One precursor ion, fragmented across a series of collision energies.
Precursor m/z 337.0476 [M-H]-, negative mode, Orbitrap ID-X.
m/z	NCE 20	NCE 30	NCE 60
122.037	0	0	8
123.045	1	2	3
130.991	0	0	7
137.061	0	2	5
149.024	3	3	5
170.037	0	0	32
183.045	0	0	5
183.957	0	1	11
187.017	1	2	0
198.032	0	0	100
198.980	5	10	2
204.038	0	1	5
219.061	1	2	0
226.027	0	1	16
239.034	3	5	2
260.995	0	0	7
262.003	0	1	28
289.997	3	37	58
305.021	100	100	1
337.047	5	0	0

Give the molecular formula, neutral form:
C16H15ClO6
Classify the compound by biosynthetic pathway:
Polyketides / Phloroglucinols / Acyl phloroglucinols
Suggested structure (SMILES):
COc1cc(O)c(C(=O)c2c(C)cc(O)cc2OC)c(O)c1Cl
Compound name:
Griseophenone B
Top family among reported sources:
Trichocomaceae
